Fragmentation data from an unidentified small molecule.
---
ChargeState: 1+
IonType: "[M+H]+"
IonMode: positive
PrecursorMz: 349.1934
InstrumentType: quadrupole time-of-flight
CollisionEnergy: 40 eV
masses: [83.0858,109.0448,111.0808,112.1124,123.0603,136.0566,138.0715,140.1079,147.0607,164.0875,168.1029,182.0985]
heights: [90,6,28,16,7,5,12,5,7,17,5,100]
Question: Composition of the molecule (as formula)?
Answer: C19H25FN2O3
Question: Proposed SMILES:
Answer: O=C(NCC(=O)N1CCOC(c2cccc(F)c2)C1)C1CCCCC1
Question: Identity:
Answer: N-{2-[2-(3-fluorophenyl)morpholin-4-yl]-2-oxoethyl}cyclohexanecarboxamide
